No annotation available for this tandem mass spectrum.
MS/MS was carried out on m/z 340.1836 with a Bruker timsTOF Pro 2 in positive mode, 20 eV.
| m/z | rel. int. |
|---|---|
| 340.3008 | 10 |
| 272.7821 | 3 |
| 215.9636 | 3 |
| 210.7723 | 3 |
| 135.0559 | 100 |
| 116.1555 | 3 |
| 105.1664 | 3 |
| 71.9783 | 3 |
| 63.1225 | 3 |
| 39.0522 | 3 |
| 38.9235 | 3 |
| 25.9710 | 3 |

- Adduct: [M+H]+
- State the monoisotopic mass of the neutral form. 339.1758
- Precursor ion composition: C17H24F2N3O2+
- Which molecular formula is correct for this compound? C17H23F2N3O2
- How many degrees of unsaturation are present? 7
- Functional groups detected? amide, aniline nitrogen, benzene ring, aryl fluoride
- Proposed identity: 2-[(2-acetamido-4,5-difluorophenyl)amino]-N-(4-methylcyclohexyl)acetamide
- Canonical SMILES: C1CC(NC(=O)CNc2cc(F)c(F)cc2NC(C)=O)CCC1C
